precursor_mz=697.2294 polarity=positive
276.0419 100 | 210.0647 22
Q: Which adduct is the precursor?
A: [2M+Na]+
Q: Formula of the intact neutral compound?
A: C14H19N5O3S
Q: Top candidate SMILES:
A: CC(C)(C)S(=O)(=O)CCNC(=O)c1cccc(-n2cnnn2)c1
Q: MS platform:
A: Bruker timsTOF Pro 2
Q: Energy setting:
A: 60 eV
Q: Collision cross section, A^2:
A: 237.5
